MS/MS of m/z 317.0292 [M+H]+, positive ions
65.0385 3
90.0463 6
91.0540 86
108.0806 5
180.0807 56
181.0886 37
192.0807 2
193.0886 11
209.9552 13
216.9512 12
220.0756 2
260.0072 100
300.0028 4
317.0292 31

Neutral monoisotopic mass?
316.0211
Top-ranked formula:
C15H13BrN2O
Write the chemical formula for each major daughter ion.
260.0072 C13H11BrN+; 180.0807 C13H10N+; 91.0540 C7H7+
Loss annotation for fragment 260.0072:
C2H3NO
Any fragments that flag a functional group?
91.0540 = benzyl/tropylium
Functional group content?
lactam; secondary amine; benzene ring; aryl bromide
What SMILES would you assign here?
N1CC(=O)Nc2ccc(Br)cc2C1c1ccccc1
Which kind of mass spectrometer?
Orbitrap ID-X
CE:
merged NCE 20/30/60
